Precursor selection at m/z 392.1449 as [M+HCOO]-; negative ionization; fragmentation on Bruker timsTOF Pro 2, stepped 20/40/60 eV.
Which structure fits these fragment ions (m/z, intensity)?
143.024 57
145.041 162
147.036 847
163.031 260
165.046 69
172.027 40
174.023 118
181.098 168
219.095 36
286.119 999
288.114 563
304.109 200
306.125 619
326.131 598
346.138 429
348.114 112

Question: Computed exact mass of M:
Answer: 347.1457
Question: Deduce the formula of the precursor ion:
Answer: C16H21F3N3O5-
Question: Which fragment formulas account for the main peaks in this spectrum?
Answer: 326.131 C15H18F2N3O3-, 306.125 C15H17FN3O3-, 286.119 C15H16N3O3-
Question: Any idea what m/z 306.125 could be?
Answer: C15H17FN3O3-
Question: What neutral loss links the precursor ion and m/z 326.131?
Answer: CH3FO2
Question: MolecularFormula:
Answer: C15H20F3N3O3
Question: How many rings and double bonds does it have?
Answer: 6
Question: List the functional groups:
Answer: urea, pyridine, morpholine, trifluoromethyl
Question: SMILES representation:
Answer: CC1CN(C(=O)NCc2ccncc2OCC(F)(F)F)CC(C)O1
Question: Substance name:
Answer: (2R,6S)-2,6-dimethyl-N-{[3-(2,2,2-trifluoroethoxy)pyridin-4-yl]methyl}morpholine-4-carboxamide
